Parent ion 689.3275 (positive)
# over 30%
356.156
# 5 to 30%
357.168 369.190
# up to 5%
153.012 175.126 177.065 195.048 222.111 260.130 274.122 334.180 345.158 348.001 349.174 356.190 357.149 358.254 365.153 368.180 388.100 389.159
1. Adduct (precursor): [2M+Na]+
2. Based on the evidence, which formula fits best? C17H23N3O4
3. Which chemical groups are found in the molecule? amide, benzene ring
4. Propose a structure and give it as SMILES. NC(=O)CNC(=O)c1ccc(NC(=O)CCC2CCCCO2)cc1
5. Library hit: N-{4-[(carbamoylmethyl)carbamoyl]phenyl}-3-(oxan-2-yl)propanamide
6. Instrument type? Bruker timsTOF Pro 2
7. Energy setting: 60 eV
8. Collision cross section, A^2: 259.9
